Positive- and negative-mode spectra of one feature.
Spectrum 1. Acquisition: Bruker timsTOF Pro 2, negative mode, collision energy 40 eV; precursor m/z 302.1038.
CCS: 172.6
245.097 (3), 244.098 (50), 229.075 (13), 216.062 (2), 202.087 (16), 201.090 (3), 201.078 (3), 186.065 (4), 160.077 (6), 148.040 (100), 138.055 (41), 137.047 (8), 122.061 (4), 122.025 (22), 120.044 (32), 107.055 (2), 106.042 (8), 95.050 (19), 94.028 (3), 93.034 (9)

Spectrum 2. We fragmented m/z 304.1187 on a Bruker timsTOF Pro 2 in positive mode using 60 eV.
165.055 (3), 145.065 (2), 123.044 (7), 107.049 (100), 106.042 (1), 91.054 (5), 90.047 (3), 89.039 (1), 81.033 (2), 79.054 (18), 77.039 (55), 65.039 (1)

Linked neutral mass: 303.1111 from 302.1038 as [M-H]-; 303.1114 from 304.1187 as [M+H]+
Formula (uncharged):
C16H17NO5
Label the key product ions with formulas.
from the [M+H]+ precursor, 123.044 C7H7O2+, 107.049 C7H7O+, 91.054 C7H7+, 79.054 C6H7+, 77.039 C6H5+
Assigned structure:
Cc1cc(C(=O)NCc2cccc(OCC(=O)O)c2)c(C)o1
